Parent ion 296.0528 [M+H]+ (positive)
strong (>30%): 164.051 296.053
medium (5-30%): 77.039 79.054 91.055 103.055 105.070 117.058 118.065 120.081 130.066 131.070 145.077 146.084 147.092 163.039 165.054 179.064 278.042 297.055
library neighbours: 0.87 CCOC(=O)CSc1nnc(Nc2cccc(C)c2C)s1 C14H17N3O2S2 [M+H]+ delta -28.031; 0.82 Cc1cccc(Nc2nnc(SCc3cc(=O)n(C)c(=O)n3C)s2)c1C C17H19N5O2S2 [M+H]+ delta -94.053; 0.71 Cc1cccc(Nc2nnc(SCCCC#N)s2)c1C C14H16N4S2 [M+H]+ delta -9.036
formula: C12H13N3O2S2
smiles: c1(SCC(=O)O)nnc(Nc2c(C)cccc2C)s1
instrument: Bruker timsTOF Pro 2
collision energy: 20/40/60 eV combined
ccs: 165.0
